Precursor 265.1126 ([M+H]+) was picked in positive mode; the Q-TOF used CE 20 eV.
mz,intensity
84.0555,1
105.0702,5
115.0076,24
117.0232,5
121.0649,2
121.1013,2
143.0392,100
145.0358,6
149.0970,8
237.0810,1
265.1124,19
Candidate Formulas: C12H16N4OS (+3.2 ppm), C9H14F2N4O3 (+7.3 ppm), C11H20O5S (+8.2 ppm), C9H20N4OS2 (-9.6 ppm); 21 CHNOPSFCl formulas within 10 ppm
Formula: C12H16N4OS
Fragments: 149.0970 C10H13O+; 143.0392 C4H7N4S+; 115.0076 C2H3N4S+
Smiles: Cc1cccc(C)c1OCCSc1nnc(N)[nH]1
